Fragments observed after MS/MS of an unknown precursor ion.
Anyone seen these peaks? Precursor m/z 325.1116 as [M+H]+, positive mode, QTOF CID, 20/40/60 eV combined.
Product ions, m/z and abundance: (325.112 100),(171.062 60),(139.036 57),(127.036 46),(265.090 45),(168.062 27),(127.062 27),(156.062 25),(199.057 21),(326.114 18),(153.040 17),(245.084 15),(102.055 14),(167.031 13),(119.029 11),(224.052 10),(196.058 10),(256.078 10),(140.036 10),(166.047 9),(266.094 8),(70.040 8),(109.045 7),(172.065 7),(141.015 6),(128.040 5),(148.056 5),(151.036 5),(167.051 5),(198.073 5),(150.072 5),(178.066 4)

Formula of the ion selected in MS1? C14H15F2N4O3+. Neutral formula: C14H14F2N4O3. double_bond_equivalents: 9. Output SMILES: COC(=O)C(C)(NC(=O)Cn1cncn1)c1cc(F)ccc1F.
